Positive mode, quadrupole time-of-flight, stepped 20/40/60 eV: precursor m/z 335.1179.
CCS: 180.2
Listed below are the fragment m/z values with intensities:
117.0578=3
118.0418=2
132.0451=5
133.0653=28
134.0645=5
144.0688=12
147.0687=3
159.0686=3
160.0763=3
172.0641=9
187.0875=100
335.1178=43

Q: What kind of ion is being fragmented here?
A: [M+H]+
Q: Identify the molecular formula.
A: C15H18N4O3S
Q: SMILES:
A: COc1ccc(-c2c[nH]c(CNS(=O)(=O)CCCC#N)n2)cc1
